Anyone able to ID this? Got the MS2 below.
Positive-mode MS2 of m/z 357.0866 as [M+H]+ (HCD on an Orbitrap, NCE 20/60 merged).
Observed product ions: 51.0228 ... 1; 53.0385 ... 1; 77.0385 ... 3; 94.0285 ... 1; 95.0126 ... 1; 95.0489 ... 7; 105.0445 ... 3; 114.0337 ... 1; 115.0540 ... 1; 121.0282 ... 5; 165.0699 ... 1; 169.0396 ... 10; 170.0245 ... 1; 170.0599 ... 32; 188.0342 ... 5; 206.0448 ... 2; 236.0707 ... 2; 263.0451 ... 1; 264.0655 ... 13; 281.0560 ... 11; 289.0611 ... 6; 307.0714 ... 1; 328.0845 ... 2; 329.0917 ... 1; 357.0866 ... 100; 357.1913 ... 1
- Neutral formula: C21H12N2O4
- Report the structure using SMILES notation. O=c1c2ccccc2oc2nc(-c3ccco3)n(-c3ccccc3)c(=O)c12
